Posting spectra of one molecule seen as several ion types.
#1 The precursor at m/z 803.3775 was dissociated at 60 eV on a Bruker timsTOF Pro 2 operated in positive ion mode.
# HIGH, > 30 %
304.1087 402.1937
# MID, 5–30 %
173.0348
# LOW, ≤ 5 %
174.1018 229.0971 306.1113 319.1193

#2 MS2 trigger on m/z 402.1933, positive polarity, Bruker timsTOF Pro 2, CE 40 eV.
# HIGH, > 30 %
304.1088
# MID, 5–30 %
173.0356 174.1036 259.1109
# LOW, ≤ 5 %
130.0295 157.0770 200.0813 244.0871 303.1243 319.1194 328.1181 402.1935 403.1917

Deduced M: 401.1851 from 803.3775 as [2M+H]+; 401.1860 from 402.1933 as [M+H]+.
- Formula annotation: C23H23N5O2
- Major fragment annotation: from the [M+H]+ precursor, 304.1088 C18H14N3O2+; 174.1036 C10H12N3+; 173.0356 C9H5N2O2+
- Structure, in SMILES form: Cn1ccnc1-c1cccc(NC(=O)c2ccccc2-c2nc(C(C)(C)C)no2)c1
- Compound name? 2-(3-tert-butyl-1,2,4-oxadiazol-5-yl)-N-[3-(1-methyl-1H-imidazol-2-yl)phenyl]benzamide
